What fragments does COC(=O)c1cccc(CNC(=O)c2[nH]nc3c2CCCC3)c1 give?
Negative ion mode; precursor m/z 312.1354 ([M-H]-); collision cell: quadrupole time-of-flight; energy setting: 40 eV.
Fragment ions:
S above 30% of base peak	119.062 [C7H7N2-], 121.078 [C7H9N2-]
M 5-30%	93.046 [C5H5N2-]
W below 5%	117.046 [C7H5N2-], 135.046 [C8H7O2-], 190.053 [C10H8NO3-]
